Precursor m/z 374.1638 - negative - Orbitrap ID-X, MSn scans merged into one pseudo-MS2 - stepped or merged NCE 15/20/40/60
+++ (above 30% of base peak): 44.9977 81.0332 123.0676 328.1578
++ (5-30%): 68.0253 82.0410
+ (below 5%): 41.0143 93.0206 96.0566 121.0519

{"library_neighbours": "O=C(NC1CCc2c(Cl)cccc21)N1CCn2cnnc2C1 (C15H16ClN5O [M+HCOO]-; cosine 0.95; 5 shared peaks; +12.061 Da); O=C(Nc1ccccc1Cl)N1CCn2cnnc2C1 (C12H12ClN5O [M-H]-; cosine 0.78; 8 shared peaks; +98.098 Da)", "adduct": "[M+HCOO]-", "neutral_mass": "329.1652", "candidate_formulas": "C19H24ClN3 (-0.8 ppm), C17H20FN5O (+1.2 ppm), C16H25ClFN3O (-4.3 ppm), C20H19N5 (+4.7 ppm); 16 CHNOPSFCl formulas within 5 ppm", "formula": "C17H20FN5O", "fragments": "328.1578 C17H19FN5O-; 123.0676 C5H7N4-; 82.0410 C3H4N3-; 81.0332 C3H3N3-; 68.0253 C2H2N3-", "smiles": "O=C(NCC1(Cc2ccc(F)cc2)CC1)N1CCn2ncnc2C1"}
